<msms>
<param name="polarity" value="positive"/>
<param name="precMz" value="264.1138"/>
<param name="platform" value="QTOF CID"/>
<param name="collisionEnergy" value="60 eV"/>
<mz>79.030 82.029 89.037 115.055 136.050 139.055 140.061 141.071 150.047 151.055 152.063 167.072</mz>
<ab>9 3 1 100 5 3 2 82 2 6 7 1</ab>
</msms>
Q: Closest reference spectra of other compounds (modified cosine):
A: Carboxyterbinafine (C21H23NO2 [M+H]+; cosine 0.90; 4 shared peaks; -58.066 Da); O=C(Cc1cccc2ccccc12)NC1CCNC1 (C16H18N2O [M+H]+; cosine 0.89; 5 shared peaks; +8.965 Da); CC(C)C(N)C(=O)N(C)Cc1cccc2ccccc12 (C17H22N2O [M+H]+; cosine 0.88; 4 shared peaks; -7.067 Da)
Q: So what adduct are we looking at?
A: [M+H]+
Q: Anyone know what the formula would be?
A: C16H13N3O
Q: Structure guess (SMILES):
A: CNc1oc(Cc2cccc3ccccc23)nc1C#N
Q: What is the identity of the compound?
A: 5-(methylamino)-2-[(naphthalen-1-yl)methyl]-1,3-oxazole-4-carbonitrile
